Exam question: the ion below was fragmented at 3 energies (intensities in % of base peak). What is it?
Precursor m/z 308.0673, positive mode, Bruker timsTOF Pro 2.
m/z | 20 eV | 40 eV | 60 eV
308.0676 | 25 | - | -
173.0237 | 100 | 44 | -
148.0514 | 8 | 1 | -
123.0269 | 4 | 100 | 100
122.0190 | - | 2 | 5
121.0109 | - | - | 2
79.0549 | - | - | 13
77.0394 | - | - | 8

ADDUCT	[M+H]+
FRAGMENTS	173.0237 C8H7F2S+
FORMULA	C14H11F2N3OS
SMILES	O=c1n(Cc2ccc(SC(F)F)cc2)nc2ccccn12
